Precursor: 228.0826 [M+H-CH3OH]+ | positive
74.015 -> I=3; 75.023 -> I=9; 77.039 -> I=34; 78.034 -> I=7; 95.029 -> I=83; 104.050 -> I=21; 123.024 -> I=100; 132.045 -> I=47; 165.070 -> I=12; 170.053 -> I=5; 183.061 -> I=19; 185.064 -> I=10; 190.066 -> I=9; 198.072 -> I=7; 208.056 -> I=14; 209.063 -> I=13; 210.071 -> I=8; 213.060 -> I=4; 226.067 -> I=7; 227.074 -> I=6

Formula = C15H14FNO2
Diagnostic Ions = 77.039 = phenyl
Smiles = COCc1cccc(NC(=O)c2ccc(F)cc2)c1
Instrument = Bruker timsTOF Pro 2
Collision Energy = 40 eV
Ccs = 145.5
